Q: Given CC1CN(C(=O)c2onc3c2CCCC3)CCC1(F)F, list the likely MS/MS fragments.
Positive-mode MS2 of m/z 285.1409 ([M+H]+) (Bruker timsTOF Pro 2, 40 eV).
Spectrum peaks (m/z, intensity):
moz: [67.055,77.039,79.055,80.013,81.034,94.066,95.049,96.081,99.061,109.041,116.088,122.061,142.067,150.055,151.088,162.073,175.087,179.083,265.138,285.142]
i: [0.04,0.07,0.05,0.21,0.07,0.22,0.03,0.03,0.17,0.04,0.08,0.19,0.08,1.00,0.03,0.04,0.05,0.06,0.04,0.03]
